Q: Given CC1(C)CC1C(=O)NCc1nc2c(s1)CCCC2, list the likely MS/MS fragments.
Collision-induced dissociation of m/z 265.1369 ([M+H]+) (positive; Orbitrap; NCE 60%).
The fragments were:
peak_mz          Rel. Int. (%)
41.0385          20
43.0178          12
55.0177          10
67.0540          9
69.0697          38
79.0540          14
91.0541          2
94.0650          2
95.0490          4
97.0646          64
111.0262         8
112.0340         2
119.0729         3
152.0528         100
